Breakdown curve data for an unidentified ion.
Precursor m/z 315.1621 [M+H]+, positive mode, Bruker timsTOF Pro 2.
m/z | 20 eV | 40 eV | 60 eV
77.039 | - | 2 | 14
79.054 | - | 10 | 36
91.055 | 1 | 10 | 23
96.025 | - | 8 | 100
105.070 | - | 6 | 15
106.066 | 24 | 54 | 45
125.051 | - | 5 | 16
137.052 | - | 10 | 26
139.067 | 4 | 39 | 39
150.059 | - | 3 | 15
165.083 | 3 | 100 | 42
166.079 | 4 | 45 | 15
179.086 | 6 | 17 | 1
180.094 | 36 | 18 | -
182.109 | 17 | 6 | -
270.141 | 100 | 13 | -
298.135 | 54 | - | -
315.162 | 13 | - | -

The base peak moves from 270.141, C16H17FN3+, at the lowest energy to 96.025, C5H3FN+, at the highest.
{"fragments": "298.135 C17H17FN3O+, 270.141 C16H17FN3+, 182.109 C9H13FN3+, 180.094 C9H11FN3+, 166.079 C8H9FN3+, 165.083 C9H10FN2+, 150.059 C8H7FN2+, 139.067 C7H8FN2+", "formula": "C17H19FN4O", "smiles": "NC(C(=O)N1CCN(c2ccc(F)cn2)CC1)c1ccccc1"}
